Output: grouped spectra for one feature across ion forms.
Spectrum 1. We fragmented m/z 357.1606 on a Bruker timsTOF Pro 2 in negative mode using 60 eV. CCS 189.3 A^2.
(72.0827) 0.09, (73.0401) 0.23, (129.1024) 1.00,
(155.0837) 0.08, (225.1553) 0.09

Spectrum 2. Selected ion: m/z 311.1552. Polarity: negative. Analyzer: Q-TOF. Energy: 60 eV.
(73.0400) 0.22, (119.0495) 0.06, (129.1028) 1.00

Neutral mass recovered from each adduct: 312.1624 from 357.1606 as [M+HCOO]-; 312.1625 from 311.1552 as [M-H]-.
Identify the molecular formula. C14H24N4O2S
Note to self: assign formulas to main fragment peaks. from the [M-H]- precursor, 129.1028 C6H13N2O-, 73.0400 C2H5N2O-
Structure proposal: CCC(NC(=O)NCC(=O)NCC(C)C)c1nc(C)cs1
